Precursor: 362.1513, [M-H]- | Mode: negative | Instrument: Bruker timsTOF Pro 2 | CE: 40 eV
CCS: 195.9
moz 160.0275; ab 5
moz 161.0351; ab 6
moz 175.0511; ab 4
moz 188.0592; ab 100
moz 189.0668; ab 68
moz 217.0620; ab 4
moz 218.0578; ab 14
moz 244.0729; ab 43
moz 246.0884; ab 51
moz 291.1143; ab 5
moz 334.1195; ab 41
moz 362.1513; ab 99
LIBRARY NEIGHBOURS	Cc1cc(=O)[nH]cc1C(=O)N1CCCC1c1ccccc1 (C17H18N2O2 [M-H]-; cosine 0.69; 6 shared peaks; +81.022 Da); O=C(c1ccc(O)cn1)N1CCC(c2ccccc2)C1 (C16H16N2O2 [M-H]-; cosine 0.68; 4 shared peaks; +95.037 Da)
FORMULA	C21H21N3O3
FRAGMENTS	334.1195 C19H16N3O3-; 246.0884 C12H12N3O3-; 244.0729 C12H10N3O3-; 218.0578 C10H8N3O3-; 189.0668 C10H9N2O2-; 188.0592 C10H8N2O2-; 161.0351 C8H5N2O2-; 160.0275 C8H4N2O2-
GROUPS	amide, benzene ring, pyrimidine
NAME	N-(2,3-dihydro-1H-inden-1-yl)-3-ethyl-N-methyl-2,4-dioxo-1,2,3,4-tetrahydroquinazoline-7-carboxamide
SMILES	CCn1c(=O)[nH]c2cc(C(=O)N(C)C3CCc4ccccc43)ccc2c1=O
